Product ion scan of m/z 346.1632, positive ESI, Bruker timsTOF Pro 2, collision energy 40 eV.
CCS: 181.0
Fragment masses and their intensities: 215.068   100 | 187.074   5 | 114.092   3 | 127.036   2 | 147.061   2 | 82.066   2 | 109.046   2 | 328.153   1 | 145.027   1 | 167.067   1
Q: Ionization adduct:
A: [M+H]+
Q: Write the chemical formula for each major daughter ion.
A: 215.068 C11H10F3O+, 187.074 C10H10F3+
Q: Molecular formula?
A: C17H22F3NO3
Q: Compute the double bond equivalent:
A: 6
Q: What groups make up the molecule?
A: amide; alcohol; methoxy; benzene ring; pyrrolidine; trifluoromethyl
Q: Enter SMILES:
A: COC1CC(CO)N(C(=O)c2ccc(C(C)(C)C(F)(F)F)cc2)C1
